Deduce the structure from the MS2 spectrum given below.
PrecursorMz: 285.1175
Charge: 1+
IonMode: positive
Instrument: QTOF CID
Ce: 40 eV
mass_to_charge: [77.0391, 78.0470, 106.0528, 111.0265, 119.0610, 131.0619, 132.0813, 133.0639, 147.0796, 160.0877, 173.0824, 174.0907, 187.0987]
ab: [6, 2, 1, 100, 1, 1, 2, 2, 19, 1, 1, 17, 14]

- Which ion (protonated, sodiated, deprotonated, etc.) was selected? [M+H]+
- Molecular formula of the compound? C15H16N4S
- 2D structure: Cc1nc(-c2cccc(NCc3ccc(C)s3)c2)n[nH]1
